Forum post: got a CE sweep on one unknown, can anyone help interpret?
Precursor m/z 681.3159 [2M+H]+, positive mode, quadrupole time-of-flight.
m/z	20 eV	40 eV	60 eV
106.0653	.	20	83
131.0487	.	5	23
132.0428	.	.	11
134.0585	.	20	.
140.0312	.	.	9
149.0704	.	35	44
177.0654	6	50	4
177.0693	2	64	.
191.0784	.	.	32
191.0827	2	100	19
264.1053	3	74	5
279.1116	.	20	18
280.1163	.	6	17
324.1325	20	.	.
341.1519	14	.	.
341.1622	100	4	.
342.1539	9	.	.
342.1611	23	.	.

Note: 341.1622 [C18H21N4O3+] is the top peak at low CE, replaced by 106.0653 [C7H8N+] once the energy is high.
Annotate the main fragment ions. 341.1622 C18H21N4O3+; 324.1325 C18H18N3O3+; 279.1116 C17H15N2O2+; 191.0827 C10H11N2O2+; 177.0654 C9H9N2O2+; 149.0704 C8H9N2O+; 134.0585 C8H8NO+; 132.0428 C8H6NO+. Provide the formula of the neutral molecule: C18H20N4O3. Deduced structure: NC(=O)NC(CC(=O)NC(C(N)=O)c1ccccc1)c1ccccc1.
